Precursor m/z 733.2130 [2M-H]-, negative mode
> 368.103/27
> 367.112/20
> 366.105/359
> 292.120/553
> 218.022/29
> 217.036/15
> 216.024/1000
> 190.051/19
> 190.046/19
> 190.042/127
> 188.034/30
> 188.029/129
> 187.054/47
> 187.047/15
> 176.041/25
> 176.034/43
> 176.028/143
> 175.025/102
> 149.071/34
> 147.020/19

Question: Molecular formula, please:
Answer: C18H17N5O2S
Question: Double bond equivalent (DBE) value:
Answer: 13
Question: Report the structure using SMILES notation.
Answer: S(CC(=O)Nc1ccc(NC(C)=O)cc1)c1nnc(-c2ccccc2)[nH]1
Question: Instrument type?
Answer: Bruker timsTOF Pro 2
Question: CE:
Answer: 60 eV
Question: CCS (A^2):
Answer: 258.4
